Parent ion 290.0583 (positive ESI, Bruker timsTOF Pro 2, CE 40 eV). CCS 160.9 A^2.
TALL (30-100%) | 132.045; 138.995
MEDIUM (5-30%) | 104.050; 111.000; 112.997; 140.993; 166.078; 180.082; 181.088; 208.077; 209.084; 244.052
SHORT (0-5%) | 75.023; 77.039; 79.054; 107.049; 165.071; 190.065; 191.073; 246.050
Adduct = [M+H]+
Formula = C15H12ClNO3
Smiles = O=C(O)Cc1cccc(NC(=O)c2ccccc2Cl)c1
